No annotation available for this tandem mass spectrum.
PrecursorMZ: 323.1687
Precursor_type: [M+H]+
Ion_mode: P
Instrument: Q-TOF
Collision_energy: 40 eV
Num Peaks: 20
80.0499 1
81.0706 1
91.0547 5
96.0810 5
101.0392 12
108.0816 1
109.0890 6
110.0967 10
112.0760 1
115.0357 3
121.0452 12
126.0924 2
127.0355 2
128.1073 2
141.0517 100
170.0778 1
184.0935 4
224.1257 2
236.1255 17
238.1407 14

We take [M+H]+, so the intact neutral weighs 323.1687 - 1.0073 = 322.1614 Da.
How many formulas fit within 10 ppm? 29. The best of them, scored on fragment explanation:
C13H21F3N4O2 -0.7 ppm, 86%
C11H26N6OS2 +1.5 ppm, 82%
C14H25F2N2O2P -2.3 ppm, 71%
C16H20F2N4O +2.8 ppm, 98%
C9H17F3N10 +7.6 ppm, 91%
Given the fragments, C16H20F2N4O is the most plausible formula (+2.8 ppm; RDBE 8).
Main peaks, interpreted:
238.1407 C14H18F2N+, loss of C2H3N3O
236.1255 C14H16F2N+, loss of C2H5N3O
184.0935 C10H12F2N+, loss of C6H9N3O
141.0517 C8H7F2+, loss of C8H14N4O
121.0452 C8H6F+, loss of C8H15FN4O
110.0967 C7H12N+, loss of C9H9F2N3O
96.0810 C6H10N+, loss of C10H11F2N3O
91.0547 C7H7+, loss of C9H14F2N4O; benzyl/tropylium
Structure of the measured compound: 1-[2-(3,4-difluorophenyl)ethyl]-3-[(1H-1,2,3-triazol-1-yl)methyl]piperidin-3-ol, C16H20F2N4O, OC1(Cn2ccnn2)CCCN(CCc2ccc(F)c(F)c2)C1.
